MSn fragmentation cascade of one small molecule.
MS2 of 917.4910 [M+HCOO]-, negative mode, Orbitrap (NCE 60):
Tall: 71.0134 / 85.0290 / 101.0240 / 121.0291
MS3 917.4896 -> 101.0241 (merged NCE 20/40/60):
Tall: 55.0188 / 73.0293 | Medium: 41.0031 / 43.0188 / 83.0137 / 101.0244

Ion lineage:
C49H73O16- -(C45H68O13)-> C4H5O3-
FORMULA	C48H72O14
NP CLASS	Terpenoids; Triterpenoids; Oleanane triterpenoids
SMILES	CC1(C)CC(OC(=O)c2ccccc2)C2(CO)C(O)CC3(C)C(=CCC4C5(C)CCC(OC6OCC(O)C(OC7OC(CO)C(O)C(O)C7O)C6O)C(C)(C)C5CCC43C)C2C1
